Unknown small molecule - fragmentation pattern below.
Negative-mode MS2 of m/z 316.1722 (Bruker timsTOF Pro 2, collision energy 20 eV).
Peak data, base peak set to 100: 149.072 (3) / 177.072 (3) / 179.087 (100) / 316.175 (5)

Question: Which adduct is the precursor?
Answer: [M-H]-
Question: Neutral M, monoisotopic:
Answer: 317.1791
Question: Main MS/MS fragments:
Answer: 177.072 C11H10FO-
Question: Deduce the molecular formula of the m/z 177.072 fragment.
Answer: C11H10FO-
Question: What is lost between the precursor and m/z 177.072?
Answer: C8H13NO
Question: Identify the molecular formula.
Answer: C19H24FNO2
Question: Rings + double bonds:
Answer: 8
Question: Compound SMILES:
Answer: O=C(NC(C1CC1)C1CC1)C1(c2cccc(F)c2)CCOCC1
